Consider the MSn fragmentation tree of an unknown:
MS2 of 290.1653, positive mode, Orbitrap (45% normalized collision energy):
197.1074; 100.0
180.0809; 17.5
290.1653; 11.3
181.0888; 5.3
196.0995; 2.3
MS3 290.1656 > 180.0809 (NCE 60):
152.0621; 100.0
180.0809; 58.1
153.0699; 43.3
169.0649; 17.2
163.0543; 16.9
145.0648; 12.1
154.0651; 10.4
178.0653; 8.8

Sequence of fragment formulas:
C19H20N3+ -(C6H10N2)-> C13H10N+
Question: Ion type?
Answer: [M+H]+
Question: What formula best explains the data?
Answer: C19H19N3
Question: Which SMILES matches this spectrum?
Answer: Nc1ccc(C(c2ccc(N)cc2)c2ccc(N)cc2)cc1
